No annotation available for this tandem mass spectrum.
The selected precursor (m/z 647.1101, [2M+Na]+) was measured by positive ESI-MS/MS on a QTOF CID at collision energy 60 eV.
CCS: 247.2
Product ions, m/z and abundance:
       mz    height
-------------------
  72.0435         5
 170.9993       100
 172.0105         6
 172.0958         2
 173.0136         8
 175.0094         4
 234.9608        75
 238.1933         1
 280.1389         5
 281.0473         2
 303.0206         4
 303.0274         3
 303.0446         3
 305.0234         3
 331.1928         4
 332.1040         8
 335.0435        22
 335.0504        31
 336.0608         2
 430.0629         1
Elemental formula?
C13H16N2O3S2
Inferred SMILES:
COC(CS(=O)(=O)Nc1nsc2ccccc12)C1CC1
Identify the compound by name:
N-(1,2-benzothiazol-3-yl)-2-cyclopropyl-2-methoxyethane-1-sulfonamide
